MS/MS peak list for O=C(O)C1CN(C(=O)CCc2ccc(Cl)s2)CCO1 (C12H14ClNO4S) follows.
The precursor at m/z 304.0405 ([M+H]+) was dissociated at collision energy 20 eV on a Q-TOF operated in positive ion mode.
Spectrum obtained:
# m/z	Intensity	Annotation
86.0612	272	C4H8NO+
130.0510	69	C5H8NO3+
130.9728	364	C5H4ClS+
132.0664	999	C5H10NO3+
137.0060	51	C7H5OS+
158.0454	36	C6H8NO4+
258.0351	280	C11H13ClNO2S+
304.0411	376	C12H15ClNO4S+
